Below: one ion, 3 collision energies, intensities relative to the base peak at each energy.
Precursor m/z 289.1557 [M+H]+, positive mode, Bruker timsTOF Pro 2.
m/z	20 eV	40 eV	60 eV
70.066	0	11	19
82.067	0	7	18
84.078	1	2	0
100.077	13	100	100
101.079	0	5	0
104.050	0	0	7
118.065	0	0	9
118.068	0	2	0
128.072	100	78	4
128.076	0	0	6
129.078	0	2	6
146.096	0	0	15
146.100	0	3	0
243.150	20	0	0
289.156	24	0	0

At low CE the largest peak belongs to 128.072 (C6H10NO2+); by high CE, 100.077 (C5H10NO+) is largest.
{"formula": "C16H20N2O3", "smiles": "CC1Cc2ccccc2N1C(=O)CN1CCCC1C(=O)O"}
